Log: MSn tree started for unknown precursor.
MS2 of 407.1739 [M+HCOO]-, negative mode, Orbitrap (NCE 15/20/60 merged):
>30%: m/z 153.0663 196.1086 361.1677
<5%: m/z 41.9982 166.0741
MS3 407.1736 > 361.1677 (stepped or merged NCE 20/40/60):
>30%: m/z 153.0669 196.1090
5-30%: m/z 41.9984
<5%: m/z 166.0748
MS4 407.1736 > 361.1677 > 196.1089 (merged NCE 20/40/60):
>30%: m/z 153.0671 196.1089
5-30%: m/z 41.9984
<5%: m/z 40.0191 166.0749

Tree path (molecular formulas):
C19H24FN4O5- -(CH2O2)-> C18H22FN4O3- -(C9H8FNO)-> C9H14N3O2-
formula	C18H23FN4O3
smiles	CCc1ccc(NC(=O)N2CCC3(C2)NC(=O)N(C(C)C)C3=O)cc1F
